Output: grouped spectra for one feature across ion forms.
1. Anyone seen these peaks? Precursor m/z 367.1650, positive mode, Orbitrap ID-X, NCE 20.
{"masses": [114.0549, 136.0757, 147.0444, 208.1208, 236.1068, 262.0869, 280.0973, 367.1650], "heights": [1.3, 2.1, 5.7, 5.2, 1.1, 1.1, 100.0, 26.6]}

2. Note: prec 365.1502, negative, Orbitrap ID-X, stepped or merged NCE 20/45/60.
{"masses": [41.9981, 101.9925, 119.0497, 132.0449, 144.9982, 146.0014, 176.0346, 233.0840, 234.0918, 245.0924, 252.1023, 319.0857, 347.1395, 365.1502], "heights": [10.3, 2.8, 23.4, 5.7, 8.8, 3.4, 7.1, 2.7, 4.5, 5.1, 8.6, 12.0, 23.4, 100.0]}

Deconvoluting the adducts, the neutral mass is 366.1577 from 367.1650 as [M+H]+; 366.1575 from 365.1502 as [M-H]-.
Identify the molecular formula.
C21H22N2O4
Top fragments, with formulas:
from the [M+H]+ precursor, 280.0973 C17H14NO3+, 208.1208 C11H16N2O2+, 147.0444 C9H7O2+
Annotated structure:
O1CCc2cc(C(=O)Nc3cccc(C(=O)N4CCOCC4)c3C)ccc21
